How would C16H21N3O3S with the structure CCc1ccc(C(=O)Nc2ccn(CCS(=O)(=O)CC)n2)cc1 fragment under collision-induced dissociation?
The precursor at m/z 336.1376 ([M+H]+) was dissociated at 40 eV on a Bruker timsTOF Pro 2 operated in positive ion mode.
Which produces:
strong (>30%): 133.066 [C9H9O+] 197.095
medium (5-30%): 105.071 [C8H9+] 169.089 224.119 [C14H14N3+] 225.126 318.128 [C16H20N3O2S+]
weak (<5%): 79.056 [C6H7+] 93.001 [C2H5O2S+] 103.055 [C8H7+] 121.032 [C4H9O2S+]
CCS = 183.5
